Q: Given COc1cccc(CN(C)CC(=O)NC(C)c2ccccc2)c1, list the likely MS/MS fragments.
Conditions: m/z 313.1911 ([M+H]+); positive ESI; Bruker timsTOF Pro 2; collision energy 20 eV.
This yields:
big peaks (30-100%): 121.065 [C8H9O+] 164.107 [C10H14NO+] 313.191 [C19H25N2O2+] | mid-size peaks (5-30%): 105.070 [C8H9+] 209.129 [C11H17N2O2+] | small peaks (0-5%): 225.128
